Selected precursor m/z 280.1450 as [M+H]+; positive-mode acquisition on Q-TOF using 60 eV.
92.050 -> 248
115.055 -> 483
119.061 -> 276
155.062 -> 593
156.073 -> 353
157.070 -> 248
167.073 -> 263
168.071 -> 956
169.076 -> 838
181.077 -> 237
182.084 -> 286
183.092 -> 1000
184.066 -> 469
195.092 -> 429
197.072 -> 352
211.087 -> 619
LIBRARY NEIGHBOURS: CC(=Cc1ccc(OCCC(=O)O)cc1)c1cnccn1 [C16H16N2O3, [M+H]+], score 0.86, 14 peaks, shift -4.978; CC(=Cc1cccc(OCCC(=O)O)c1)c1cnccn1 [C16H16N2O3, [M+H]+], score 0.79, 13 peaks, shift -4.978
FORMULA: C17H17N3O
PRECURSOR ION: C17H18N3O+
FRAGMENTS: 211.087 C13H11N2O+; 197.072 C12H9N2O+; 195.092 C13H11N2+; 183.092 C12H11N2+; 182.084 C12H10N2+; 169.076 C11H9N2+; 168.071 C11H8N2+; 115.055 C9H7+
RDBE: 11
SMILES: CC(=Cc1cccc(OCCCC#N)c1)c1cnccn1
